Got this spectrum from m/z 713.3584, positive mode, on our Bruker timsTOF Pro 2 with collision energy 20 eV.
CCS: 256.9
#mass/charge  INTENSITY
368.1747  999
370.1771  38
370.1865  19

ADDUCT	[2M+Na]+
NEUTRAL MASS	345.1853
FORMULA	C19H24FN3O2
FRAGMENTS	368.1747 C19H24FN3NaO2+
RDBE	9
